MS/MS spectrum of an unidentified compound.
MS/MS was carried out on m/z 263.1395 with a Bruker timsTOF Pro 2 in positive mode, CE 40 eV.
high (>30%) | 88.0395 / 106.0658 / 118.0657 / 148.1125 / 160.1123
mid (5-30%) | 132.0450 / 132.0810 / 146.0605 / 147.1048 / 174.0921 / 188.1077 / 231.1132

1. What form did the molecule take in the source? [M+H]+
2. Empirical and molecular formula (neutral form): C14H18N2O3
3. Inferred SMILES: COC(=O)NCC(=O)N1CCCCc2ccccc21
